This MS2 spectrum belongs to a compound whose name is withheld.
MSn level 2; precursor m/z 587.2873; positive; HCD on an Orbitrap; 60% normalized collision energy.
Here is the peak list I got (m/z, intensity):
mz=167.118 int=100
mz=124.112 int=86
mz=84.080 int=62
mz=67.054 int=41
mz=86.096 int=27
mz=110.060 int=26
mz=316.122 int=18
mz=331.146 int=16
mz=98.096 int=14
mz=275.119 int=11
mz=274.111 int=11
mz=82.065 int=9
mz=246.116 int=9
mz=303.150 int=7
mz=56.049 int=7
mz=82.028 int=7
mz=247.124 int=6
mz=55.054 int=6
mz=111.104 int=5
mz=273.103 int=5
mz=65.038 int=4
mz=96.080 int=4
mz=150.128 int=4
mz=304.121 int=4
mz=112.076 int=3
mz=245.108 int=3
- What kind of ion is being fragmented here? [M+H]+
- Monoisotopic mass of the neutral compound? 586.2791
- What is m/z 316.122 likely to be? C20H16N2O2+
- Any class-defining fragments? 84.080 = tetrahydropyridinium (piperidine type)
- Which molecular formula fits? C33H38N4O6
- Number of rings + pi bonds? 17
- Biosynthetic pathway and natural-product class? Alkaloids; Tryptophan alkaloids; Pyrroloquinoline alkaloids
- Structural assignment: CCc1c2c(nc3ccc(OC(=O)N4CCC(N5CCCCC5)CC4)cc13)-c1cc3c(c(=O)n1C2)COC(=O)C3(O)CC
- Compound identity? irinotecan
